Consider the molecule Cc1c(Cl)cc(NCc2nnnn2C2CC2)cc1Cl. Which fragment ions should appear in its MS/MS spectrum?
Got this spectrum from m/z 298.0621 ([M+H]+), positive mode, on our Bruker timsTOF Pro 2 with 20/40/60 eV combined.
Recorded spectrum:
(188.0037,100) "C8H8Cl2N+"
(125.0161,13) "C7H6Cl+"
(111.0674,13) "C4H7N4+"
(153.0344,9) "C8H8ClN+"
(152.0270,8) "C8H7ClN+"
(159.9846,5) "C7H6Cl2+"
(158.9771,4) "C7H5Cl2+"
(89.0395,3) "C7H5+"
(123.0005,2) "C7H4Cl+"
(117.0580,2) "C8H7N+"
Collision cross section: 168.7
